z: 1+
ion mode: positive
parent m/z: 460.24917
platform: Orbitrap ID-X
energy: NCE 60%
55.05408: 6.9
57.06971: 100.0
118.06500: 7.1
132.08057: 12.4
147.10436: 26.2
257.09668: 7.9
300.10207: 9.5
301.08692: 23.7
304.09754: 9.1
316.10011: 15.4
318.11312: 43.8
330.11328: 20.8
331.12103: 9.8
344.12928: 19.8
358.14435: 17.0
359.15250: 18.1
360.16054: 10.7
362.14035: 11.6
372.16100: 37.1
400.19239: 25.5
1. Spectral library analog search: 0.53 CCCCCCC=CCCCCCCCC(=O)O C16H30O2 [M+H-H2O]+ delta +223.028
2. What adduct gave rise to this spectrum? [M+H]+
3. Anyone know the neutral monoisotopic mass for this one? 459.2410
4. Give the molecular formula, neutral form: C29H33NO4
5. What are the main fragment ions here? 400.19239 C26H26NO3+, 372.16100 C24H22NO3+, 318.11312 C20H16NO3+, 147.10436 C10H13N+, 57.06971 C4H9+
6. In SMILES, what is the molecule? CC(C)(C)c1cc(-c2cc(-c3ccc(C(=O)O)cc3)ccc2OCCO)ccc1N1CCCC1
7. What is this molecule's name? Trifarotene
